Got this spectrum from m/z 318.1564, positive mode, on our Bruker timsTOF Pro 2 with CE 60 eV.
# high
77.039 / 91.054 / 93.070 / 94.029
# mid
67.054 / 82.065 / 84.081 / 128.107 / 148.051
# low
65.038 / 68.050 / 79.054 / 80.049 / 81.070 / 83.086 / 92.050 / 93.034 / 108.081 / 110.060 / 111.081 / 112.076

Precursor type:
[M+H]+
What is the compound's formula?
C15H19N5O3
Exercise: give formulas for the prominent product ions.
148.051 C7H6N3O+; 128.107 C7H14NO+; 94.029 C5H4NO+; 93.070 C7H9+; 91.054 C7H7+; 84.081 C5H10N+; 82.065 C5H8N+; 77.039 C6H5+
What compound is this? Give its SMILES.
O=C(NCc1nc(-c2ccco2)n[nH]1)N1C2CCC1CC(O)C2
